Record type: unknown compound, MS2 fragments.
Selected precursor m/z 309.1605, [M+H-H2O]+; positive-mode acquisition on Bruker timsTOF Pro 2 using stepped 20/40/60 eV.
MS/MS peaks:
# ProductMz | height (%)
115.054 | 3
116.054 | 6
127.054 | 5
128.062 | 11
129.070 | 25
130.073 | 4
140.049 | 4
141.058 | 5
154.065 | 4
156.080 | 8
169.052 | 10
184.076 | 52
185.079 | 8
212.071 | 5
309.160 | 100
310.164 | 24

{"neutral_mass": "326.1630", "precursor_ion": "C19H21N2O2+", "fragments": "212.071 C13H10NO2+, 184.076 C12H10NO+, 169.052 C11H7NO+, 156.080 C11H10N+, 154.065 C11H8N+, 141.058 C10H7N+, 140.049 C10H6N+", "formula": "C19H22N2O3", "rdbe": "10", "groups": "amide; alcohol; benzene ring; pyridine; piperidine", "smiles": "Cc1cccc(Oc2ccc(C(=O)N3CCCCC3CO)nc2)c1", "name": "{1-[5-(3-methylphenoxy)pyridine-2-carbonyl]piperidin-2-yl}methanol"}
